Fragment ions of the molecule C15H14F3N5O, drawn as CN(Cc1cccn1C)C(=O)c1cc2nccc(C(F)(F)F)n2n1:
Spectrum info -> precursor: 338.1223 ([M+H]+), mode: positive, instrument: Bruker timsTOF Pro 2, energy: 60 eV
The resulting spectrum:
strong (>30%): 94.0656 [C6H8N+]
medium (5-30%): 77.0388 [C6H5+] 93.0560 139.0094 166.0252 214.0198
weak (<5%): 65.0400 79.0369 120.0084 139.0129 214.0252
Ion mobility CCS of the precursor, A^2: 172.2
